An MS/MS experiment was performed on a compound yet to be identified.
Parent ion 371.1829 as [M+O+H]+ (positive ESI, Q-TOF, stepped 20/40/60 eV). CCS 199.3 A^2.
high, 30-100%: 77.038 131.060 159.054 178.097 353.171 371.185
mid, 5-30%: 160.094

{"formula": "C18H22N6O2", "rdbe": "11", "smiles": "C1(O)CC(c2nncn2C)CC1CNC(=O)c1cn2ccc(C)cc2n1"}
